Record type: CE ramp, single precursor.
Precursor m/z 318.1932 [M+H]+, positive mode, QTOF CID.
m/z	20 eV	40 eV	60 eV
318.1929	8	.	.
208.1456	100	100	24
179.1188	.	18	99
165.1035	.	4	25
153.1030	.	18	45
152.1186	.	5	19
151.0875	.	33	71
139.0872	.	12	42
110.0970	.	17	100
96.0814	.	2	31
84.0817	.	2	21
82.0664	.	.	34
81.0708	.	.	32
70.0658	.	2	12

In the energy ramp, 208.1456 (C11H18N3O+) starts as the base peak and 110.0970 (C7H12N+) ends as it.
Question: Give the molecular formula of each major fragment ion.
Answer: 208.1456 C11H18N3O+, 179.1188 C10H15N2O+, 165.1035 C9H13N2O+, 153.1030 C8H13N2O+, 152.1186 C8H14N3+, 151.0875 C8H11N2O+, 139.0872 C7H11N2O+, 110.0970 C7H12N+
Question: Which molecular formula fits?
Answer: C16H23N5O2
Question: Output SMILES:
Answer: CCc1nnc(C2CCCN(Cc3nc(C4CC4)no3)C2C)o1
